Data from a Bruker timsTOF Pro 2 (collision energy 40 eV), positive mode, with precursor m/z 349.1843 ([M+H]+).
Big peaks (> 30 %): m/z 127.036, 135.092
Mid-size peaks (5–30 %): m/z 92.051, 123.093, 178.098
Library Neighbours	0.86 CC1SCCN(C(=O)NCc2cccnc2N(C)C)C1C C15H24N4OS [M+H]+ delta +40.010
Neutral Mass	348.1762
Candidate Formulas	C18H22F2N4O (+2.5 ppm), C19H31Cl2F (-4.8 ppm), C14H28ClF3N2O2 (-6.1 ppm), C12H27ClF2N4O3 (+8.8 ppm); 42 CHNOPSFCl formulas within 10 ppm
Formula	C18H22F2N4O
Smiles	N(Cc1cccnc1N(C)C)C(=O)N(CC)Cc1c(F)cccc1F
